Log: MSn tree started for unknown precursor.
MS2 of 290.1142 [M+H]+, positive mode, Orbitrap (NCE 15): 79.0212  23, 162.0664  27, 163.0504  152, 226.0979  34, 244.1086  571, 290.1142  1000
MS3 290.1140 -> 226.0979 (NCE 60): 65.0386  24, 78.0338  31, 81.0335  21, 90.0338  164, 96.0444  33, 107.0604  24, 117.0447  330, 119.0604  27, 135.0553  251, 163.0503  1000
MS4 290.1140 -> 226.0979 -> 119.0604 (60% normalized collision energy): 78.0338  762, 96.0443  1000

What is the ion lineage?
C14H16N3O4+ -(CH4O3)-> C13H12N3O+ -(C6H5NO)-> C7H7N2+
Formula	C14H15N3O4
Smiles	O=C(NC1(C(=O)O)CCOCC1)c1cn2ccccc2n1
